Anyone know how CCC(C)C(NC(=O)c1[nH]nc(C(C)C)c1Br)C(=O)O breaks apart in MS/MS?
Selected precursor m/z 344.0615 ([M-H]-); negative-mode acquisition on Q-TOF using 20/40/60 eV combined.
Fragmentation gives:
78.919=100.0 <Br->; 117.930=19.8; 156.067=4.3 <C7H10NO3->; 186.988=36.8 <C6H8BrN2->; 300.073=25.0 <C12H19BrN3O->; 344.062=71.8 <C13H19BrN3O3->
